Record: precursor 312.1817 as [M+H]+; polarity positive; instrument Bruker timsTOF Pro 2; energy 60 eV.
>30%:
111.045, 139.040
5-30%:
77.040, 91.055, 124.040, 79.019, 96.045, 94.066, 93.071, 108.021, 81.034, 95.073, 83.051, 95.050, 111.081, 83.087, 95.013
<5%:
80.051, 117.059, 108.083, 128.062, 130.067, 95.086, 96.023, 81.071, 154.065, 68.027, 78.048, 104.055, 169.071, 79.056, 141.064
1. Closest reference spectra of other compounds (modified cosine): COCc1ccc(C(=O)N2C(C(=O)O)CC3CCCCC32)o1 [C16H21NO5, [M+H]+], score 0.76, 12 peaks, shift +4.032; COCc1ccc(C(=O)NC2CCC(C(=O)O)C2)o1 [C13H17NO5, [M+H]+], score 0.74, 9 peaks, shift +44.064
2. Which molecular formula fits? C16H25NO5
3. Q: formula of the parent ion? C16H26NO5+
4. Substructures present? amide, alcohol, methoxy, furan
5. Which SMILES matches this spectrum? CCOC1CC(CO)(NC(=O)c2ccc(COC)o2)C1(C)C
